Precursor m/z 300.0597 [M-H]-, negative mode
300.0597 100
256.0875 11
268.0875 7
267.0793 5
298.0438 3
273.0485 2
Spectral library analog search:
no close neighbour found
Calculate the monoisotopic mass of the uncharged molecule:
301.0674
Formula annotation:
C18H11N3S
Molecule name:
3-phenyl-1-thioxo-1,5-dihydropyrido[1,2-a]benzimidazole-4-carbonitrile
Proposed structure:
N#Cc1c(-c2ccccc2)cc(=S)n2c1[nH]c1ccccc12
Instrument:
Orbitrap ID-X
Which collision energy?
60% (normalized)
